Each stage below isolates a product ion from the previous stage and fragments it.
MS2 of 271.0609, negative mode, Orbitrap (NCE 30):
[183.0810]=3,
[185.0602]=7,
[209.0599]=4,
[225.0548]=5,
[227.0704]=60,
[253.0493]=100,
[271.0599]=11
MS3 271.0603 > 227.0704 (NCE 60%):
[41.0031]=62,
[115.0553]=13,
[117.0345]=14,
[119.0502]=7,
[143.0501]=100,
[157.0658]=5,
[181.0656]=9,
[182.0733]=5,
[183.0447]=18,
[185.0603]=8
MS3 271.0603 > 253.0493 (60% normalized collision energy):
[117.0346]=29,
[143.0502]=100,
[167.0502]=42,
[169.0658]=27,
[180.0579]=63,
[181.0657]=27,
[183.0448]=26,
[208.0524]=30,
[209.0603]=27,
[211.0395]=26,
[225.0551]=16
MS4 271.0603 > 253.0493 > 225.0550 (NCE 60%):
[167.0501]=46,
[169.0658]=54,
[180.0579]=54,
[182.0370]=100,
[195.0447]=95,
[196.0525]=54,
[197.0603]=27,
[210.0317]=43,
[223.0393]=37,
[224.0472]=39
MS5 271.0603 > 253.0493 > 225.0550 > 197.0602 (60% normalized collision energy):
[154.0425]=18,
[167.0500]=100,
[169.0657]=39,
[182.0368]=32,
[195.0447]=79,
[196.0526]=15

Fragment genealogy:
C15H11O5- -(CO2)-> C14H11O3-
C15H11O5- -(H2O)-> C15H9O4- -(CO)-> C14H9O3- -(CO)-> C13H9O2-
ADDUCT: [M-H]-
FORMULA: C15H12O5
NAME: (3R)-6,8-dihydroxy-3-(4-hydroxyphenyl)-3,4-dihydroisochromen-1-one
SMILES: O=C1OC(c2ccc(O)cc2)Cc2cc(O)cc(O)c21
MAIN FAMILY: Hydrangeaceae
